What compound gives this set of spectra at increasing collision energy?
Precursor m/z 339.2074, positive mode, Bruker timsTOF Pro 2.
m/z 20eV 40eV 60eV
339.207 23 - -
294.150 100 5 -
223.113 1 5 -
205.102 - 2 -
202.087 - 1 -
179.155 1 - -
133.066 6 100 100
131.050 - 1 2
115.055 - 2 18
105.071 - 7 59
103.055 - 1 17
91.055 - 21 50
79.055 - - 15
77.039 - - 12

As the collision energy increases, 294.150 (C19H20NO2+) gives way to 133.066 (C9H9O+) as the dominant ion.
1. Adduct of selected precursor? [M+H]+
2. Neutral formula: C21H26N2O2
3. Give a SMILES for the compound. CN(C)CCN(Cc1ccccc1)C(=O)C1OCCc2ccccc21
